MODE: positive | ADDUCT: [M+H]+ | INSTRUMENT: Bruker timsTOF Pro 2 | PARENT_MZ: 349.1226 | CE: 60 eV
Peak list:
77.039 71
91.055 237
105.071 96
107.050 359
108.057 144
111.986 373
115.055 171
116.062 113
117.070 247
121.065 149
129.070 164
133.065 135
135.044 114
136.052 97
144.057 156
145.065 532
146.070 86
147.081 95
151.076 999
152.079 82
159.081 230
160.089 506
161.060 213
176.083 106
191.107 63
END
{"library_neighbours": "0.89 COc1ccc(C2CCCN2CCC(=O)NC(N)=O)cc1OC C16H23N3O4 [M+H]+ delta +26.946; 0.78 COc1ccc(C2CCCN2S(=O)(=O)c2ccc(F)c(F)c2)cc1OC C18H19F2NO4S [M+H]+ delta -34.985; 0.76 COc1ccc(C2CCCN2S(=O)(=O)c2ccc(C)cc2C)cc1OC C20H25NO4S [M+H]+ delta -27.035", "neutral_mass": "348.1144", "formula": "C17H20N2O4S", "fragments": "160.089 C11H12O+; 159.081 C11H11O+; 151.076 C9H11O2+; 145.065 C10H9O+; 117.070 C9H9+; 111.986 C4H2NOS+; 107.050 C7H7O+; 91.055 C7H7+", "diagnostic_ions": "91.055 = benzyl/tropylium", "smiles": "COc1ccc(C2CCCN2Cc2nc(C(=O)O)cs2)cc1OC"}
